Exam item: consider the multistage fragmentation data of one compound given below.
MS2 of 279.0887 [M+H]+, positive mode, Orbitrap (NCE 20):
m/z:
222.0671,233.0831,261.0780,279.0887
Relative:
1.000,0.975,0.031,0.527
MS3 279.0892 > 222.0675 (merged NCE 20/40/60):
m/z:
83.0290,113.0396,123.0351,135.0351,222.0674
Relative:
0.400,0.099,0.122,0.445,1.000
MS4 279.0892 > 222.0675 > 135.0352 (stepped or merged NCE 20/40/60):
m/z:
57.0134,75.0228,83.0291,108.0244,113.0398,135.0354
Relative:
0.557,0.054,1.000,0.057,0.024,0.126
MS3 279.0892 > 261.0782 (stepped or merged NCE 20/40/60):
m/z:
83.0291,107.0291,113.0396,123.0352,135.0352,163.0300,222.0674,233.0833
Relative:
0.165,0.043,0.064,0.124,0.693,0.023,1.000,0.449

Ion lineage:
C12H12FN4O3+ -(H2O)-> C12H10FN4O2+
1. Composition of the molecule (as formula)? C12H11FN4O3
2. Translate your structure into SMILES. Cc1nc(C(=O)NCC(=O)O)nn1-c1ccc(F)cc1
3. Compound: 2-{[1-(4-fluorophenyl)-5-methyl-1H-1,2,4-triazol-3-yl]formamido}acetic acid
